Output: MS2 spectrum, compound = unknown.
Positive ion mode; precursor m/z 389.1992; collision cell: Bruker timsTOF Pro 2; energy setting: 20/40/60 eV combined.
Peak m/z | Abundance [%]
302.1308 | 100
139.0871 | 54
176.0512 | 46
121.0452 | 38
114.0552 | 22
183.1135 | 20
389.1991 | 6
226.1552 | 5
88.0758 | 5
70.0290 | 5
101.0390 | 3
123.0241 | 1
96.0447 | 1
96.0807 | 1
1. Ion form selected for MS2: [M+H]+
2. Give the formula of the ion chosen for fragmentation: C20H26FN4O3+
3. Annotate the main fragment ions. 302.1308 C16H17FN3O2+, 176.0512 C10H7FNO+, 139.0871 C7H11N2O+
4. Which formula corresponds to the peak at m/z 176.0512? C10H7FNO+
5. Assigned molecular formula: C20H25FN4O3
6. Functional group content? tertiary amine, urea, benzene ring, piperidine, morpholine, aryl fluoride
7. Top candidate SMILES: C1CC(NC(=O)N2CCOCC2)CCN1Cc1ncc(-c2cccc(F)c2)o1
